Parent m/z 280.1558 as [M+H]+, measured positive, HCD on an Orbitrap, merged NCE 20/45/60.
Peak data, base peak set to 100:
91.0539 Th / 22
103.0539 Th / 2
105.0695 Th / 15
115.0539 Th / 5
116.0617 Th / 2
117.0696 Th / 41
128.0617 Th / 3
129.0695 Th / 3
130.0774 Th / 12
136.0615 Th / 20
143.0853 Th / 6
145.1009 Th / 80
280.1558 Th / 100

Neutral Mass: 279.1484
Fragments: 145.1009 C11H13+; 117.0696 C9H9+; 91.0539 C7H7+
Diagnostic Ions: 91.0539 = benzyl/tropylium
Formula: C16H17N5
Rdbe: 11
Smiles: n1cnc2[nH]ncc2c1NCC1CCCc2ccccc21
